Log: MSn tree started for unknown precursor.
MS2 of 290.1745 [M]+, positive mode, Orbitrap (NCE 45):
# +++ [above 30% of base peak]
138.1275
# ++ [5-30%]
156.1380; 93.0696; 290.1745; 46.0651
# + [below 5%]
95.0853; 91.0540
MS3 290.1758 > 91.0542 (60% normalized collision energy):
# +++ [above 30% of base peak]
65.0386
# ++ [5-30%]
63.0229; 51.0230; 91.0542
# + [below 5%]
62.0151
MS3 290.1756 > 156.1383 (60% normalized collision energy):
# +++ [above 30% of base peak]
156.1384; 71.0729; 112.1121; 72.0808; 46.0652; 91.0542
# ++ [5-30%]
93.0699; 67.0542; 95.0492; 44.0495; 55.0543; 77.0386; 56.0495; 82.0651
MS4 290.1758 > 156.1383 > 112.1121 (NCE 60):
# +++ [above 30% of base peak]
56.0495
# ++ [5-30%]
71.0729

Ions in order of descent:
C17H24NO3+ -(C10H17NO3)-> C7H7+
C17H24NO3+ -(C8H6O2)-> C9H18NO+ -(C2H4O)-> C7H14N+
Formula	C17H24NO3+
Class	Alkaloids and derivatives / Tropane alkaloids
Smiles	C[N+]1(C)C2CCC1CC(OC(=O)C(O)c1ccccc1)C2
Name	Methylhomatropine
